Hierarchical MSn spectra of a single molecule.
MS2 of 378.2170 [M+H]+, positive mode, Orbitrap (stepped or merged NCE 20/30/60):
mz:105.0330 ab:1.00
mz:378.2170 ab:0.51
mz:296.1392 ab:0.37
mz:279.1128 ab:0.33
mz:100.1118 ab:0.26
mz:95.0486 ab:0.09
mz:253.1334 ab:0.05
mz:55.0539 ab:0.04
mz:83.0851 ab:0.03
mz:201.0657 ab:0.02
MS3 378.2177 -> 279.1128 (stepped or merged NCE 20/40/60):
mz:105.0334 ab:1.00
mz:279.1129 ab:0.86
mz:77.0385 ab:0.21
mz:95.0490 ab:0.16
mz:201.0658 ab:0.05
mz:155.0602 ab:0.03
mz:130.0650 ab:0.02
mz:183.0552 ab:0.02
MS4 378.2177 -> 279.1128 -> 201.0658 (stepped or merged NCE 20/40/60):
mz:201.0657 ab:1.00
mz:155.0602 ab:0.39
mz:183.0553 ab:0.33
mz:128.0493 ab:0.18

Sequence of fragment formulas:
C23H28N3O2+ -(C6H13N)-> C17H15N2O2+ -(C6H6)-> C11H9N2O2+
Formula: C23H27N3O2
Smiles: O=C(Nc1ccc2c(c1)CN(C(=O)c1ccccc1)CC2)NC1CCCCC1
